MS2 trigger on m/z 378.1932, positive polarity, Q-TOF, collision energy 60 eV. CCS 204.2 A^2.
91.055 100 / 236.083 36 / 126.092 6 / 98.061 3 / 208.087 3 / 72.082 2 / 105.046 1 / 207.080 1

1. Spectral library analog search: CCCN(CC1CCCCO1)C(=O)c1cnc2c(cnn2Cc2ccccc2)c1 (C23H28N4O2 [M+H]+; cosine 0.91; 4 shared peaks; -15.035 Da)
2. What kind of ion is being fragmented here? [M+H]+
3. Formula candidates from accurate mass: C15H28ClF4N3O (+0.6 ppm), C21H23N5O2 (+2.0 ppm), C18H27ClF3N3 (+3.6 ppm), C19H22F3N5 (+8.5 ppm); 60 CHNOPSFCl formulas within 10 ppm
4. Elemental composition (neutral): C21H23N5O2
5. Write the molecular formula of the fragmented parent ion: C21H24N5O2+
6. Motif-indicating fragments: 91.055 = benzyl/tropylium
7. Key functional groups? amide, benzene ring, pyridine, pyrrolidine, pyrazole
8. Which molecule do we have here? 1-benzyl-N-[3-oxo-3-(pyrrolidin-1-yl)propyl]-1H-pyrazolo[3,4-b]pyridine-5-carboxamide
9. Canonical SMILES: O=C(NCCC(=O)N1CCCC1)c1cnc2c(cnn2Cc2ccccc2)c1
